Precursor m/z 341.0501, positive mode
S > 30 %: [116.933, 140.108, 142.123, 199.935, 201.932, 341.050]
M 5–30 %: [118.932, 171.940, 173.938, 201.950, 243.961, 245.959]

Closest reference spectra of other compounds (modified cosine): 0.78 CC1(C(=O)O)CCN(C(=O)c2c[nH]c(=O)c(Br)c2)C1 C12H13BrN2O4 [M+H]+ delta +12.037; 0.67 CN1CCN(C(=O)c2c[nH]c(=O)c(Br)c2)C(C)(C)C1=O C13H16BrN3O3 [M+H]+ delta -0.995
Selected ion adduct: [M+H]+
Which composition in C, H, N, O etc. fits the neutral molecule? C14H17BrN2O3
What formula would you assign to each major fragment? 243.961 C8H7BrNO3+, 199.935 C6H3BrNO2+, 171.940 C5H3BrNO+, 142.123 C8H16NO+, 140.108 C8H14NO+
What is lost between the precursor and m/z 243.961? C6H11N
Functional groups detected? amide; pyridine; morpholine; aryl bromide
Annotated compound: 3-bromo-5-(octahydro-2H-1,4-benzoxazine-4-carbonyl)-1,2-dihydropyridin-2-one
Inferred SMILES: O=C(c1c[nH]c(=O)c(Br)c1)N1CCOC2CCCCC21
Which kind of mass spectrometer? Bruker timsTOF Pro 2
Collision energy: 20/40/60 eV combined
Collision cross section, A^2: 172.2
